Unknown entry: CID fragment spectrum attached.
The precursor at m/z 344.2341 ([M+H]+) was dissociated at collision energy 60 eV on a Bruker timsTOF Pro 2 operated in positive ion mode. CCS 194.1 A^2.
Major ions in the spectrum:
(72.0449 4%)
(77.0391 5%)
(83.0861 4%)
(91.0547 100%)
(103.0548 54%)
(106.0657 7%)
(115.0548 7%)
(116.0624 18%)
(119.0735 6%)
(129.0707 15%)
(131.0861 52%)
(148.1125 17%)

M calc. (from [M+H]+): 344.2341 - 1.0073 = 343.2268 Da
We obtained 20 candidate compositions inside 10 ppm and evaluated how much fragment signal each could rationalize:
C20H29N3O2 +2.5 ppm, 100%
C13H26FN9O +7.0 ppm, 92%
C25H29N -9.3 ppm, 99%
In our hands C20H29N3O2 and C25H29N covered the product ions equally; we went with C20H29N3O2 (+2.5 ppm, RDBE 8).
Proposed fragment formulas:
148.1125 C10H14N+, loss of C10H16N2O2
131.0861 C10H11+, loss of C10H19N3O2
129.0707 C10H9+, loss of C10H21N3O2
116.0624 C9H8+, loss of C11H22N3O2
115.0548 C9H7+, loss of C11H23N3O2
103.0548 C8H7+, loss of C12H23N3O2
91.0547 C7H7+, loss of C13H23N3O2
Substructures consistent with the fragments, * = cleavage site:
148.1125 *NCC1(c2ccccc2)CC1
131.0861 *CC1(c2ccccc2)CC1
129.0707 *CC1(c2ccccc2)CC1
116.0624 *C1(c2ccccc2)CC1
This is 3-[(cyclohexylcarbamoyl)amino]-N-[(1-phenylcyclopropyl)methyl]propanamide (C20H29N3O2): O=C(CCNC(=O)NC1CCCCC1)NCC1(c2ccccc2)CC1
